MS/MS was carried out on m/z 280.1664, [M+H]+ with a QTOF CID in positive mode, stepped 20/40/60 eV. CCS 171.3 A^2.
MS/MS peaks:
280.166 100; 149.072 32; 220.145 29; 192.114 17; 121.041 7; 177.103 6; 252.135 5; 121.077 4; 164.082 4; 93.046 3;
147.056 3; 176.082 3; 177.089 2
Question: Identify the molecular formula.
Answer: C14H21N3O3
Question: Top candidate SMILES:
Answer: CCN(CC)c1ccc(C(=O)NC(C)C(=O)OC)cn1
